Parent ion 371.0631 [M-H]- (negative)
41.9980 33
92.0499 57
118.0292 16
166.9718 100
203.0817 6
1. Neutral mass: 372.0699
2. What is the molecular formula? C19H17ClN2O2S
3. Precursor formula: C19H16ClN2O2S-
4. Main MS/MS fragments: 118.0292 C7H4NO-; 92.0499 C6H6N-; 41.9980 CNO-
5. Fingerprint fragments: 41.9980 = cyanate
6. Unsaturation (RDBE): 12
7. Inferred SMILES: CC(C)NC(=O)c1cccc(NC(=O)c2sc3ccccc3c2Cl)c1
8. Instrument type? Orbitrap ID-X
9. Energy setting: 60% (normalized)
